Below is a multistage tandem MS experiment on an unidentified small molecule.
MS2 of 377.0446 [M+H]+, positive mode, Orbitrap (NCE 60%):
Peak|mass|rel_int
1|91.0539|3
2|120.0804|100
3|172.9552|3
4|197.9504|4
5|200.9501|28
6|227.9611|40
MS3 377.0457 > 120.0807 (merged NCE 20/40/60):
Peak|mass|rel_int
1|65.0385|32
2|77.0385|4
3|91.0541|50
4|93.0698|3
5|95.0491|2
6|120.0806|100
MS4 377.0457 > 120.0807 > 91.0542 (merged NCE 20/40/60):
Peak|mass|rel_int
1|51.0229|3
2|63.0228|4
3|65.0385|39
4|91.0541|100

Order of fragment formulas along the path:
C18H15Cl2N2O3+ -(C10H5Cl2NO3)-> C8H10N+ -(CH3N)-> C7H7+
1. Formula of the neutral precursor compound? C18H14Cl2N2O3
2. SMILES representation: CC(=O)N(CN1C(=O)c2cc(Cl)c(Cl)cc2C1=O)c1ccccc1C
